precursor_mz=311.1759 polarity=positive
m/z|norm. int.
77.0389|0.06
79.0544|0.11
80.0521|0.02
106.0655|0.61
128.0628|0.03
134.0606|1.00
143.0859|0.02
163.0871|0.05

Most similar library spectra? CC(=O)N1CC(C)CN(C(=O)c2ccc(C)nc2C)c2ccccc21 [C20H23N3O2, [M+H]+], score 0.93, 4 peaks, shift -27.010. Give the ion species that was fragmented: [M+H]+. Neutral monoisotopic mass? 310.1681. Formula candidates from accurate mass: C19H22N2O2 (+1.6 ppm), C16H23FN2O3 (-2.1 ppm), C17H27O3P (-3.7 ppm), C11H27ClN6S (-6.5 ppm); 25 CHNOPSFCl formulas within 10 ppm. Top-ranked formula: C19H22N2O2. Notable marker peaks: 77.0389 = phenyl. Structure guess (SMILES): C1CC1n1cccc1C(=O)NCC1CCOC1c1ccccc1. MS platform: Bruker timsTOF Pro 2. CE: stepped 20/40/60 eV. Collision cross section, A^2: 173.9.
